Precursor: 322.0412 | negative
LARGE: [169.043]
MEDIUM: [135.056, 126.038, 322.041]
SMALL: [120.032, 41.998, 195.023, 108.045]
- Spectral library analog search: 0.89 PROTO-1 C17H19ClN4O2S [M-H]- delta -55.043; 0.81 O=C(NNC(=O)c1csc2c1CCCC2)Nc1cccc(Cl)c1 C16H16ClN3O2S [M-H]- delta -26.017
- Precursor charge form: [M-H]-
- Monoisotopic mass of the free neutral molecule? 323.0495
- Empirical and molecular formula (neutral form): C14H14ClN3O2S
- Assign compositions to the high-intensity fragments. 135.056 C7H7N2O-; 41.998 CNO-
- 2D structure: N(C(=O)Nc1sc(C)c(C)c1C(N)=O)c1ccc(Cl)cc1
- What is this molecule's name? 2-{[(4-chloroanilino)carbonyl]amino}-4,5-dimethylthiophene-3-carboxamide
- Which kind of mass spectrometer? Orbitrap ID-X
- Energy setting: stepped or merged NCE 15/20/60
